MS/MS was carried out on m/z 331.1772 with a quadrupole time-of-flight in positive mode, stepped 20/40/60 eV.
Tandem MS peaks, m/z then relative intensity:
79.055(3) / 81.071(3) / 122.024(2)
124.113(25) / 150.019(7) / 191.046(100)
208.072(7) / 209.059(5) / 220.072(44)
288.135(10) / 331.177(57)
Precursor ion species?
[M+H]+
Mass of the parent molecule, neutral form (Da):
330.1692
Assign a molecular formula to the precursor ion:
C17H23N4O3+
Calculated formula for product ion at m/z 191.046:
C9H7N2O3+
Which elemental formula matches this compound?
C17H22N4O3
Structure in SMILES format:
Cc1oc2ncn(C)c(=O)c2c1C(=O)N1CCC12CCN(C)CC2
